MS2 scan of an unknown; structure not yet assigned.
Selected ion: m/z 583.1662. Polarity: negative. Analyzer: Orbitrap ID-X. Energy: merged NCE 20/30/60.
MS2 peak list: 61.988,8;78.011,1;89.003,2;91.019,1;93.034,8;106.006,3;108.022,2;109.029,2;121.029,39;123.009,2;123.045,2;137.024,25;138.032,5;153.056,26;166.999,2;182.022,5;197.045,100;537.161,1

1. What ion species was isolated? [M-H]-
2. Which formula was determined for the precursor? C26H31O15-
3. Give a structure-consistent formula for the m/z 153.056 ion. C8H9O3-
4. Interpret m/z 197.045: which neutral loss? C17H22O10
5. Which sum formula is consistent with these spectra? C26H32O15
6. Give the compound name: Seguinoside F
7. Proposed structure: COc1cc(C(=O)OCC2(O)COC(OC3C(Oc4ccc(O)cc4)OC(CO)C(O)C3O)C2O)cc(OC)c1O
